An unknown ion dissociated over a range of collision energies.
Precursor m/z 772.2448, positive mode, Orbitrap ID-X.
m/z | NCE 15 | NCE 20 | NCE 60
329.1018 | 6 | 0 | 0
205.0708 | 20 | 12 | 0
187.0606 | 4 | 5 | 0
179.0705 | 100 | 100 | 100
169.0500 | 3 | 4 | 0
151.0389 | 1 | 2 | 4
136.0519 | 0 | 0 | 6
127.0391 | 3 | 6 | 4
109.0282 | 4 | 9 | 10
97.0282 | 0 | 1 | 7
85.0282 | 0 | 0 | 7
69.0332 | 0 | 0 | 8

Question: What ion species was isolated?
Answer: [M+H]+
Question: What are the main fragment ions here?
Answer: 205.0708 C8H13O6+; 179.0705 C10H11O3+
Question: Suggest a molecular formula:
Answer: C37H41NO17
Question: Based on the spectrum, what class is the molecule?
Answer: Phenylpropanoids and polyketides > Tannins > Hydrolyzable tannins
Question: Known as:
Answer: Amidepsine H
Question: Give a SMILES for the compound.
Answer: COc1cc(C)c(C(=O)Oc2cc(C)c(C(=O)Oc3cc(C)c(C(=O)NC(C)C(=O)O)c(O)c3)c(OC3OC(CO)C(O)C(O)C3OC(C)=O)c2)c(OC)c1
